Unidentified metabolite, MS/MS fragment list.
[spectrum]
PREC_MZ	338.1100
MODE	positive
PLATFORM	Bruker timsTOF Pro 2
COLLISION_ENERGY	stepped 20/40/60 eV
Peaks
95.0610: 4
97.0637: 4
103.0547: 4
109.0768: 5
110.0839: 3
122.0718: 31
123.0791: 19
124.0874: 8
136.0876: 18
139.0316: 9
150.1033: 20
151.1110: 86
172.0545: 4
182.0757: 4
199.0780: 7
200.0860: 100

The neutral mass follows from [M+H]+ as 338.1100 - 1.0073 = 337.1027 Da.
Elemental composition C16H20ClN3OS (+3.4 ppm, RDBE 8), picked from 72 formulas within 10 ppm.
Given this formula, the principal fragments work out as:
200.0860 C8H14N3OS+, loss of C8H7Cl
199.0780 C8H13N3OS+, loss of C8H8Cl
150.1033 C8H12N3+, loss of C8H9ClOS
139.0316 C8H8Cl+, loss of C8H13N3OS
136.0876 C7H10N3+, loss of C9H11ClOS
124.0874 C6H10N3+, loss of C10H11ClOS
122.0718 C6H8N3+, loss of C10H13ClOS
Spectrum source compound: c1(CS(=O)C(C)c2ccc(Cl)cc2)nnc(C2CCC2)n1C, C16H20ClN3OS.
